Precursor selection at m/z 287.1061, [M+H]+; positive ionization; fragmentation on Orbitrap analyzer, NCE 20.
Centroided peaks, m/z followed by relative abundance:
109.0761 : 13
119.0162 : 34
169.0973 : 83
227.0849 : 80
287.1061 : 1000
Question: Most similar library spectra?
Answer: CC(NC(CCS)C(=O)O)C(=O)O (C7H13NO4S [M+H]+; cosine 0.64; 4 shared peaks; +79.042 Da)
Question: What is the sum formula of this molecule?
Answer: C12H18N2O4S
Question: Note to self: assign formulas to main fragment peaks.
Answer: 227.0849 C10H15N2O2S+; 169.0973 C8H13N2O2+; 119.0162 C4H7O2S+
Question: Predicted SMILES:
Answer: Cc1nn(C2CCS(=O)(=O)C2)c(C)c1CCC(=O)O
